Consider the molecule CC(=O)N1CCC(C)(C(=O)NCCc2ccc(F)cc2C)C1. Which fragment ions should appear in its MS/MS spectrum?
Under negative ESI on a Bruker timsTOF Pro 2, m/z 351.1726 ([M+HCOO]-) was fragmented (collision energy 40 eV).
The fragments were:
big peaks (30-100%) at m/z 263.1566 [C15H20FN2O-] 123.0620 [C8H8F-].
mid-size peaks (5-30%) at m/z 127.0888 [C6H11N2O-] 220.1138 [C13H15FNO-].
CCS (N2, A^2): 185.0
